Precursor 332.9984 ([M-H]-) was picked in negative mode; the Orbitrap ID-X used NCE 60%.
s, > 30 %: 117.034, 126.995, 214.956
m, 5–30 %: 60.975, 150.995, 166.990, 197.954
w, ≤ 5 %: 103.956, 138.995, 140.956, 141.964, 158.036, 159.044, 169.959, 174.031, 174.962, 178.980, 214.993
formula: C16H11ClO4S
name: 1-(1-benzofuran-2-yl)-2-[(4-chlorophenyl)sulfonyl]ethanone
smiles: O=C(CS(=O)(=O)c1ccc(Cl)cc1)c1cc2ccccc2o1
